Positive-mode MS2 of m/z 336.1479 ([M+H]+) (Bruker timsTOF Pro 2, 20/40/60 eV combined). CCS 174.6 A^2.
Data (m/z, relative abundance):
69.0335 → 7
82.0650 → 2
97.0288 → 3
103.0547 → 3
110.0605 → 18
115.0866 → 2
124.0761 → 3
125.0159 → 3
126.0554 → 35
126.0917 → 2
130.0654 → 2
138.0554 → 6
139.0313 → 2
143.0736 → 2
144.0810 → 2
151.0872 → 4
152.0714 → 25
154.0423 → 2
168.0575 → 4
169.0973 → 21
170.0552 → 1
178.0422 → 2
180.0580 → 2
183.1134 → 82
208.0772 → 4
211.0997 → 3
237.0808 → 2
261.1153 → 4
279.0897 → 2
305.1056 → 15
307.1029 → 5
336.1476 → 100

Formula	C17H22ClN3O2
Groups	amide; tertiary amine; benzene ring; piperazine; aryl chloride
Smiles	CNC(=O)C1(C(=O)N2CCN(C)C(c3ccccc3Cl)C2)CC1
Name	1-[3-(2-chlorophenyl)-4-methylpiperazine-1-carbonyl]-N-methylcyclopropane-1-carboxamide
